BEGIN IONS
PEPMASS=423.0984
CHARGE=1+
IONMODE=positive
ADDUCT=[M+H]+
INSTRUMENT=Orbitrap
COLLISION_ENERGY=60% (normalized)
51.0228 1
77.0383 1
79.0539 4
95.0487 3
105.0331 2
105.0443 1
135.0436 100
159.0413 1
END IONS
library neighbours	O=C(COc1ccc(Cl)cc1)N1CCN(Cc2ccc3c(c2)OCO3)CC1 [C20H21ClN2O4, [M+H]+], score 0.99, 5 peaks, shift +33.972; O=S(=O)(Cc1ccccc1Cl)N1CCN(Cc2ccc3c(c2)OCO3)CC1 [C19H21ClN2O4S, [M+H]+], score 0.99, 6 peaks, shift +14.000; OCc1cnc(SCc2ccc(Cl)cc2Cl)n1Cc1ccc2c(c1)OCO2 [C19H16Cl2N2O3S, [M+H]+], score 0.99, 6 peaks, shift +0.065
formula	C20H17F3N2O3S
groups	alcohol; thioether; benzene ring; imidazole; trifluoromethyl
smiles	OCc1cnc(SCc2cccc(C(F)(F)F)c2)n1Cc1ccc2c(c1)OCO2
